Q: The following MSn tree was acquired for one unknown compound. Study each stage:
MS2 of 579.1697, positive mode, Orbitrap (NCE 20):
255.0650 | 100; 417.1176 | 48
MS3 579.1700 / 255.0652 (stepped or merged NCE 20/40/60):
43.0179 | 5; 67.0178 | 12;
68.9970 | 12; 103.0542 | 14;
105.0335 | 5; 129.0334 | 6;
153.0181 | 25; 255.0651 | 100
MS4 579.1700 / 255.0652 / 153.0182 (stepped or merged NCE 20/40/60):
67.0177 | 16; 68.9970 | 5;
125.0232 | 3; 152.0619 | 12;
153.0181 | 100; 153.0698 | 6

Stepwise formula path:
C27H31O14+, minus C12H20O10 gives C15H11O4+, minus C8H6 gives C7H5O4+
- Adduct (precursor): [M+H]+
- Based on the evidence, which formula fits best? C27H30O14
- Enter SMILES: O=c1cc(-c2ccccc2)oc2cc(OC3OC(COC4OC(CO)C(O)C(O)C4O)C(O)C(O)C3O)cc(O)c12
- Molecule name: Chrysin 7-O-beta-gentiobioside
- Biological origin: Spartium junceum
